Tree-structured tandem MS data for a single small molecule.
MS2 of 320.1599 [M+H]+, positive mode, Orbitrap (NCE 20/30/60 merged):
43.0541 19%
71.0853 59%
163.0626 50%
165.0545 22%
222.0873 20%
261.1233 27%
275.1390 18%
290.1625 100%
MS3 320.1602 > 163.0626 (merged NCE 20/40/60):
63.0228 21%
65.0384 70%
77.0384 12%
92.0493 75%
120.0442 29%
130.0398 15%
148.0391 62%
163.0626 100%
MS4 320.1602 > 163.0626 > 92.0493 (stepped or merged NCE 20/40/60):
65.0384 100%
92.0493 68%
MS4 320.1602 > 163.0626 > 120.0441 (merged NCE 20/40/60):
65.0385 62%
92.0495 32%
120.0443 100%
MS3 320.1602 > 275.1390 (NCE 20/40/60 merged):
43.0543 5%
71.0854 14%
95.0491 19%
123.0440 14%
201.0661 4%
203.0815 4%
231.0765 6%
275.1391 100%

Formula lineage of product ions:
C16H22N3O4+ -(CH3NO)-> C15H19N2O3+
Provide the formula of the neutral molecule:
C16H21N3O4
Putative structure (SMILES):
CCC(CC)C(=O)Nc1nonc1-c1ccc(OC)c(OC)c1
